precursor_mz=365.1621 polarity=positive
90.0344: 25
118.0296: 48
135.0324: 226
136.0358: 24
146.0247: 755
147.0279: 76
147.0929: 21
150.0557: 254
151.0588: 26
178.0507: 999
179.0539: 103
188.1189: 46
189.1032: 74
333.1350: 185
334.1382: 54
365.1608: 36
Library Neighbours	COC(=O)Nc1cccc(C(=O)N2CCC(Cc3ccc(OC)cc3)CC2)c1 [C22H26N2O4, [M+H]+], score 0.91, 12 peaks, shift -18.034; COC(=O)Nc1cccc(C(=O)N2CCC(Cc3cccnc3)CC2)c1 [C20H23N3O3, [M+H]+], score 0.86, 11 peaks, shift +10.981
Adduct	[M+H]+
Candidate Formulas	C12H24F4N4O2S (-2.2 ppm), C20H20N4O3 (+3.5 ppm), C13H28F3N2O2PS (-3.6 ppm), C14H28ClF3N2OS (-4.0 ppm), C14H25ClN4O5 (+9.5 ppm); 76 CHNOPSFCl formulas within 10 ppm
Formula	C20H20N4O3
Fragments	178.0507 C9H8NO3+, 150.0557 C8H8NO2+, 146.0247 C8H4NO2+
Rdbe	13
Smiles	COC(=O)Nc1cccc(C(=O)Nc2cc(C)nn2-c2ccc(C)cc2)c1
Name	methyl N-(3-{[3-methyl-1-(4-methylphenyl)-1H-pyrazol-5-yl]carbamoyl}phenyl)carbamate
Instrument	Bruker timsTOF Pro 2
Collision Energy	40 eV
Ccs	186.1
